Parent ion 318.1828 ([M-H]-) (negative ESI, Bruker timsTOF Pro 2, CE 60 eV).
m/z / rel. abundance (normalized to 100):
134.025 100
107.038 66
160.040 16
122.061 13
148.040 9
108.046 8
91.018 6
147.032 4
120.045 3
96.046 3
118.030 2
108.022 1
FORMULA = C17H25N3O3
FRAGMENTS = 160.040 C9H6NO2-, 134.025 C7H4NO2-, 107.038 C6H5NO-
NAME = N-(3-methoxyphenyl)-3-[methyl(1-methyl-6-oxopiperidin-3-yl)amino]propanamide
SMILES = COc1cccc(NC(=O)CCN(C)C2CCC(=O)N(C)C2)c1
